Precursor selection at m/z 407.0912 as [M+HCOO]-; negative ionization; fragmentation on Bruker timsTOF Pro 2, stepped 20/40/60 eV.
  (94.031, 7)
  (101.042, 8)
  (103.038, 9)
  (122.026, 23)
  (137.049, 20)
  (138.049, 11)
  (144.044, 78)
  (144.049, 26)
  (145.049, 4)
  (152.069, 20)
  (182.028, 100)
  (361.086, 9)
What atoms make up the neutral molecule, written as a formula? C17H18N2O5S. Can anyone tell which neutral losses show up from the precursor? CH2O2 (formic acid from the adduct) to 361.086. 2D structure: c1c(NC(=O)NC2CS(=O)(=O)c3ccccc32)ccc(OC)c1OC.
